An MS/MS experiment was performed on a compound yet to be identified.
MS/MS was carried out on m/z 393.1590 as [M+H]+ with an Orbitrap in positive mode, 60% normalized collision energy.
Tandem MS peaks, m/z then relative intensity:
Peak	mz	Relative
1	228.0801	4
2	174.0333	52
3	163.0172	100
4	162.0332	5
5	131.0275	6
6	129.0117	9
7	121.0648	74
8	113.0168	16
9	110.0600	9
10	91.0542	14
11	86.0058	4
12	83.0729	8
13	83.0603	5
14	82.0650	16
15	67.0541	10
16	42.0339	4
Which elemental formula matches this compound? C18H24N4O4S
Name: N-[(3-METHOXYPHENYL)METHYL]-1-[(1-METHYL-1H-IMIDAZOL-4-YL)SULFONYL]PIPERIDINE-4-CARBOXAMIDE
Elucidated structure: COc1cccc(CNC(=O)C2CCN(S(=O)(=O)c3cn(C)cn3)CC2)c1
